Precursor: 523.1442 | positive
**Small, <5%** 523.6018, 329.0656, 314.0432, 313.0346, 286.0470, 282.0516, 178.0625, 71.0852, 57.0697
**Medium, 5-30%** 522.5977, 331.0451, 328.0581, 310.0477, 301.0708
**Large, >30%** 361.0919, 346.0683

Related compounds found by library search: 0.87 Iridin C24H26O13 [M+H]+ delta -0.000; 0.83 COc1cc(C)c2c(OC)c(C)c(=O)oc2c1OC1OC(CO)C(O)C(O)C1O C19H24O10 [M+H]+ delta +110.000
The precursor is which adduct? [M+H]+
Which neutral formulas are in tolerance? C24H26O13 (-0.8 ppm), C15H31ClF3N2O10P (+2.4 ppm), C15H26ClF3N8O5S (-3.5 ppm); 288 CHNOPSFCl formulas within 5 ppm
Formula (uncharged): C24H26O13
Which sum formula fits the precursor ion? C24H27O13+
Formula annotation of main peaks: 361.0919 C18H17O8+; 346.0683 C17H14O8+; 331.0451 C16H11O8+; 329.0656 C17H13O7+; 328.0581 C17H12O7+; 313.0346 C16H9O7+; 310.0477 C17H10O6+; 301.0708 C16H13O6+
What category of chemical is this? Phenylpropanoids and polyketides > Isoflavonoids > Isoflavonoid O-glycosides
Compound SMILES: COc1cc(OC)c(-c2coc3cc(OC4OC(CO)C(O)C(O)C4O)c(OC)c(O)c3c2=O)cc1O
Instrument: Orbitrap ID-X
Collision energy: 45% (normalized)
